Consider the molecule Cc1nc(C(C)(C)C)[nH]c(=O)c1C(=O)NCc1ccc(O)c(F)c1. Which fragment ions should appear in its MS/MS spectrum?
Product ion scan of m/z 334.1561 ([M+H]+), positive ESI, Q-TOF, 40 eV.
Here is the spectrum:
strong (>30%): 125.040 [C7H6FO+] 193.098
medium (5-30%): 105.034 [C7H5O+] 110.024 125.108 [C7H13N2+]
weak (<5%): 77.039 [C6H5+] 84.081
CCS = 185.5
